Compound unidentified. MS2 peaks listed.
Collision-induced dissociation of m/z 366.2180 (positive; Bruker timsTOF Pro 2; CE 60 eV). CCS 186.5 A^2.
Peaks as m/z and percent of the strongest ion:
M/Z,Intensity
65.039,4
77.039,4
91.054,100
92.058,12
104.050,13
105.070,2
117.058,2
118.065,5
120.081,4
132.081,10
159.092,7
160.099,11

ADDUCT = [M+H]+
FORMULA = C22H27N3O2
SMILES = CC(C)N(Cc1ccccc1)C(=O)C(=O)N1CCN(c2ccccc2)CC1
